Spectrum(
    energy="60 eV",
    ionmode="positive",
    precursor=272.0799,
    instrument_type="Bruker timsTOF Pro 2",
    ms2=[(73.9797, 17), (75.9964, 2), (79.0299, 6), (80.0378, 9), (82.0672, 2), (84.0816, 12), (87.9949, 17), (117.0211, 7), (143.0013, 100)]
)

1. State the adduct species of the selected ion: [M+H]+
2. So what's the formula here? C11H14ClN3O3
3. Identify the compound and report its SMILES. c1(C(=O)N2CCCC(C(=O)O)C2)c(Cl)cnn1C
